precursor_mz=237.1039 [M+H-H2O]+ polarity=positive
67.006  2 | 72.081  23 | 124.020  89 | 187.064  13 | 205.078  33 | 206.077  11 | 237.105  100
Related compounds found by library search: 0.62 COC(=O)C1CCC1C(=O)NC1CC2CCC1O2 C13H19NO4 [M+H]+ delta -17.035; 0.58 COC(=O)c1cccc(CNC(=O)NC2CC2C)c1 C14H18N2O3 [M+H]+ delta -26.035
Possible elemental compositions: C13H19O3P (0.0 ppm), C12H15FN2O3 (+2.0 ppm), C12H15F5 (-8.7 ppm), C10H15ClN6 (+9.9 ppm); 20 CHNOPSFCl formulas within 10 ppm
State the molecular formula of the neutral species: C12H15FN2O3
Candidate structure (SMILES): COC1CC(CO)N(C(=O)c2ccncc2F)C1
Instrument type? Bruker timsTOF Pro 2
Energy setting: 20 eV
CCS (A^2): 150.8
